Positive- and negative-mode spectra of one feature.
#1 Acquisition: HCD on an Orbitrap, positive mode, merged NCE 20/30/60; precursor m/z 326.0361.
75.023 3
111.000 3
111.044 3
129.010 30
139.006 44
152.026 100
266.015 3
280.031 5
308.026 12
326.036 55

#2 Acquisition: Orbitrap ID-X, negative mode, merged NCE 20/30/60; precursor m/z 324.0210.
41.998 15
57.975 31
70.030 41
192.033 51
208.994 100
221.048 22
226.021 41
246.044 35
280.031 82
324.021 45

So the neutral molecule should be 325.0288 from 326.0361 as [M+H]+, 325.0283 from 324.0210 as [M-H]-.
Formula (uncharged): C13H12ClN3O3S. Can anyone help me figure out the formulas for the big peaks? from the [M+H]+ precursor, 308.026 C13H11ClN3O2S+, 280.031 C12H11ClN3OS+, 152.026 C8H7ClN+. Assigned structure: CC(=NNC1=NC(=O)C(CC(=O)O)S1)c1ccc(Cl)cc1.
